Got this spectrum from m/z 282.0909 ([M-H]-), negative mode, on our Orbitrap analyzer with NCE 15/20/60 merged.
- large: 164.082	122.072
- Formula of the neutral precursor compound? C12H17N3O3S
- Major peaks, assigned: 164.082 C8H10N3O-; 122.072 C6H8N3-
- SMILES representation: CC(=O)Nc1cc(C2CC2)nn1C1CCS(=O)(=O)C1
